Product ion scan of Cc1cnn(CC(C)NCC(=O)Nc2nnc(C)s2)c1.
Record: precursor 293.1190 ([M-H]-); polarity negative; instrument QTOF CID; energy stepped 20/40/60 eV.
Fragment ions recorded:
tall, over 30%: [220.1209, 293.1199 [C12H17N6OS-]]
medium, 5 to 30%: [81.0463 [C4H5N2-], 98.0361, 138.0672, 235.1319, 259.1322]
short, up to 5%: [114.0128 [C3H4N3S-], 124.0509, 171.0340 [C5H7N4OS-], 211.0658 [C8H11N4OS-]]
Collision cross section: 170.4
